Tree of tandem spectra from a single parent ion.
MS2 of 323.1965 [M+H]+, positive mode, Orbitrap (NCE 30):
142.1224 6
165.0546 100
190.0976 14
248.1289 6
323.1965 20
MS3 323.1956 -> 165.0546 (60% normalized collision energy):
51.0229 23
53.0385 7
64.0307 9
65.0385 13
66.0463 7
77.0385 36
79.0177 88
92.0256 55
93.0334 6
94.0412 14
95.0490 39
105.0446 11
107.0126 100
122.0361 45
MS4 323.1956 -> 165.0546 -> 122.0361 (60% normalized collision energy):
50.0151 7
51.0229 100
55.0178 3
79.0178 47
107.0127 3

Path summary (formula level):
C17H27N2O4+ -(C8H18N2O)-> C9H9O3+ -(C2H3O)-> C7H6O2+
Neutral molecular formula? C17H26N2O4
Structure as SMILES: COCCN1CCC(NC(=O)c2ccc(OC)cc2OC)CC1
